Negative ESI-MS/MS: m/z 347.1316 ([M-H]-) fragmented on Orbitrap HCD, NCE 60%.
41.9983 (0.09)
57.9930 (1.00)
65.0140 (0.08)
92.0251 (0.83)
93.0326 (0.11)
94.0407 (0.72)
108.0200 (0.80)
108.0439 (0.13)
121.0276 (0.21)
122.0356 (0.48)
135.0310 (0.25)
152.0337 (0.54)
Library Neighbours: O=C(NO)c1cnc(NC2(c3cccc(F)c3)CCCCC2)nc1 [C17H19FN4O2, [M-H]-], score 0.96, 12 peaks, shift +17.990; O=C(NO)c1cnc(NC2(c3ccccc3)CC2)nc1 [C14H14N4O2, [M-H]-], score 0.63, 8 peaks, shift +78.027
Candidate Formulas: C13H25N4O3PS (+1.1 ppm), C17H18F2N4O2 (-2.6 ppm), C14H27F3O2S2 (-4.5 ppm); 37 CHNOPSFCl formulas within 5 ppm
Formula: C17H18F2N4O2
Fragments: 152.0337 C5H4N4O2-, 108.0200 C4H2N3O-, 94.0407 C4H4N3-, 92.0251 C4H2N3-, 57.9930 CNO2-
Rdbe: 10
Smiles: O=C(NO)c1cnc(NC2(c3ccccc3)CCC(F)(F)CC2)nc1
